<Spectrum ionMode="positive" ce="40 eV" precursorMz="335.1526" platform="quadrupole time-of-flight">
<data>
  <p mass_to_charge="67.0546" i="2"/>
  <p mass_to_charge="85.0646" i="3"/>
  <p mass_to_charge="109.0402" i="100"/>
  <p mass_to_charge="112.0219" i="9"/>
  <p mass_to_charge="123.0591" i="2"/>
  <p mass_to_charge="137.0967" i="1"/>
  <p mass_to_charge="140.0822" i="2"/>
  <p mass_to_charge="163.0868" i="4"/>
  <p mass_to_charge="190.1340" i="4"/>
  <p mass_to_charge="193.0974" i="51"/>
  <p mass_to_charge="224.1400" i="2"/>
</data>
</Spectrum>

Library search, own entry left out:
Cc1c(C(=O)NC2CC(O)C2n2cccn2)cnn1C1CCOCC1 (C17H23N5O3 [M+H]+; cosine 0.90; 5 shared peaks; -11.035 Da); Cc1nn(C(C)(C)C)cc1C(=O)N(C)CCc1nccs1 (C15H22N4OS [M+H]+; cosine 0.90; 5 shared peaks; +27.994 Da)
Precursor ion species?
[M+H]+
What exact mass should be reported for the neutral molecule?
334.1463
Give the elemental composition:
C16H22N4O2S
Which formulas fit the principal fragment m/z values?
193.0974 C10H13N2O2+; 112.0219 C5H6NS+; 109.0402 C5H5N2O+
Compute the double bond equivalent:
8
Identify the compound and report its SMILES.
Cc1c(C(=O)N(C)CCc2nccs2)cnn1C1CCOCC1
Identity:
N,5-dimethyl-1-(oxan-4-yl)-N-[2-(1,3-thiazol-2-yl)ethyl]-1H-pyrazole-4-carboxamide
